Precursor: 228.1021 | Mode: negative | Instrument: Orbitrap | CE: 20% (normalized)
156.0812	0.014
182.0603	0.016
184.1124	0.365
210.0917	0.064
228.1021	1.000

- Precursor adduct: [M-H]-
- Which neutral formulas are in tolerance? C9H16ClN5 (-0.2 ppm), C7H12FN7O (+2.8 ppm), C14H15NO2 (-3.9 ppm); 5 CHNOPSFCl formulas within 5 ppm
- Anyone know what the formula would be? C14H15NO2
- Which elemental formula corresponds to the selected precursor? C14H14NO2-
- Neutral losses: H2O (water) to 210.0917, CO2 (carbon dioxide) to 184.1124
- Annotation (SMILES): O=C(O)CC1CCCc2c1[nH]c1ccccc21
